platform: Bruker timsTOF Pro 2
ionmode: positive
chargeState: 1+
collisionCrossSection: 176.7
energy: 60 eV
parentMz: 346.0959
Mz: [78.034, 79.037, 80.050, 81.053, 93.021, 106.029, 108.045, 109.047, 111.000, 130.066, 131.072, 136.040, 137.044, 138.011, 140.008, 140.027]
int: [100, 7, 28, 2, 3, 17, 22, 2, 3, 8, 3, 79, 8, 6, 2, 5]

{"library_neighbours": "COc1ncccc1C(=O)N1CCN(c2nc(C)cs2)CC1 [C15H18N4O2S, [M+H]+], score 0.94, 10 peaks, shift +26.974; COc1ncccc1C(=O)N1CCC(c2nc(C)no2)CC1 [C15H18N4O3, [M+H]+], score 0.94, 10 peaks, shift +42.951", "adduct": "[M+H]+", "neutral_mass": "345.0880", "formula": "C17H16ClN3O3", "precursor_ion": "C17H17ClN3O3+", "fragments": "136.040 C7H6NO2+; 108.045 C6H6NO+; 106.029 C6H4NO+; 80.050 C5H6N+; 78.034 C5H4N+", "smiles": "COc1ncccc1C(=O)NC1CCN(c2ccccc2Cl)C1=O"}
